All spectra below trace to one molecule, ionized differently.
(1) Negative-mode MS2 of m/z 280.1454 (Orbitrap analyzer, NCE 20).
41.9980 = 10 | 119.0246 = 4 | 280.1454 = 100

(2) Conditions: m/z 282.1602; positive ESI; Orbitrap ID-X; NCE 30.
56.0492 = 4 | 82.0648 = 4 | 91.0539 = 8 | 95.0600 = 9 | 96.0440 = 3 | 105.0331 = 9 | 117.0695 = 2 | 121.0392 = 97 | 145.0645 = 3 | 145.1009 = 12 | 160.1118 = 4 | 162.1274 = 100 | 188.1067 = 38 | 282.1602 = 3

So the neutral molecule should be 281.1527 from 280.1454 as [M-H]-; 281.1529 from 282.1602 as [M+H]+.
Based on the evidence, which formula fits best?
C17H19N3O
What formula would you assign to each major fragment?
from the [M+H]+ precursor, 188.1067 C12H14NO+, 162.1274 C11H16N+, 145.1009 C11H13+, 121.0392 C6H5N2O+, 95.0600 C5H7N2+
Assigned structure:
O=C(Nc1ccncc1)N1CCCCC1c1ccccc1
